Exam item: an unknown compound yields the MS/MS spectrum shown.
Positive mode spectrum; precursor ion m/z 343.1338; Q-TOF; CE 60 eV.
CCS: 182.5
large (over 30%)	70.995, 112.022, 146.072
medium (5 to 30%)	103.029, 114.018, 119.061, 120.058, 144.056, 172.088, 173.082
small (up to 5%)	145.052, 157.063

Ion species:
[M+H]+
neutral_monoisotopic_mass:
342.1263
Give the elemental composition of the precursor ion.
C16H19N6OS+
Dominant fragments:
172.088 C10H10N3+, 146.072 C8H8N3+, 119.061 C7H7N2+, 112.022 C5H6NS+, 103.029 C6H3N2+
Peak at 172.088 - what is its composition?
C10H10N3+
Neutral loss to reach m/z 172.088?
C6H9N3OS
Formula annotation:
C16H18N6OS
Index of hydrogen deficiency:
11
Which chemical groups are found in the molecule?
aniline nitrogen; nitrile; urea; pyridine; piperazine; thiazole
Best-matching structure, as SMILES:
Cc1nc(CNC(=O)N2CCN(c3cc(C#N)ccn3)CC2)cs1
What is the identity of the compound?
4-(4-cyanopyridin-2-yl)-N-[(2-methyl-1,3-thiazol-4-yl)methyl]piperazine-1-carboxamide
